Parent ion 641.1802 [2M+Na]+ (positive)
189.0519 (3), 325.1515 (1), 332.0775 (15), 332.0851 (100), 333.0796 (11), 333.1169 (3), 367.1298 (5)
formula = C14H16FN3O2S
precursor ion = C28H32F2N6NaO4S2+
rdbe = 8
instrument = Bruker timsTOF Pro 2
collision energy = stepped 20/40/60 eV
ccs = 249.6
